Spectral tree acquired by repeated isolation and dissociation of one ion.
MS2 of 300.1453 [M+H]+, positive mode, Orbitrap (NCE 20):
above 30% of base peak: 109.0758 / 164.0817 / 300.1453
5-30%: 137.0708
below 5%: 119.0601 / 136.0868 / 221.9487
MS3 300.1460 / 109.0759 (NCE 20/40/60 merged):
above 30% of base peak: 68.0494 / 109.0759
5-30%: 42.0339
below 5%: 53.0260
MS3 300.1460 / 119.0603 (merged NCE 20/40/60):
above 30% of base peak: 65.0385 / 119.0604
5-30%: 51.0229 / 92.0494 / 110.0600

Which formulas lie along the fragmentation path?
C15H18N5O2+, minus C9H9N3O2 gives C6H9N2+
C15H18N5O2+, minus C8H11N3O2 gives C7H7N2+
Assigned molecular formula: C15H17N5O2
Connectivity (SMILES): Cc1nn(C)cc1CC(=O)Nc1cn(C)nc1-c1ccco1
Common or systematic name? 2-(1,3-dimethyl-1H-pyrazol-4-yl)-N-[3-(furan-2-yl)-1-methyl-1H-pyrazol-4-yl]acetamide
